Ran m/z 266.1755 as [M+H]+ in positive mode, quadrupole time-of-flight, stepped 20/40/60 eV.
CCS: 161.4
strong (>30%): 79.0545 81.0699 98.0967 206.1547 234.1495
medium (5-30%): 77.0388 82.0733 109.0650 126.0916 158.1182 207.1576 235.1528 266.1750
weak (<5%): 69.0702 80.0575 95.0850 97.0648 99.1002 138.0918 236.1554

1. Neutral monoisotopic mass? 265.1678
2. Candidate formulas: C8H23N7OS (-1.0 ppm), C15H23NO3 (+1.6 ppm), C13H25F2NS (+2.4 ppm), C10H24ClN5O (+4.8 ppm), C9H24N5O2P (+5.5 ppm); 8 CHNOPSFCl formulas within 10 ppm
3. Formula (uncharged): C15H23NO3
4. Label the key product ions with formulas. 234.1495 C14H20NO2+; 206.1547 C13H20NO+; 126.0916 C7H12NO+; 109.0650 C7H9O+; 98.0967 C6H12N+; 81.0699 C6H9+; 79.0545 C6H7+; 77.0388 C6H5+
5. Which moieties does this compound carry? ester; amide; methoxy
6. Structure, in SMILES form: COC(=O)C1(CNC(=O)C2CC=CCC2)CCCC1
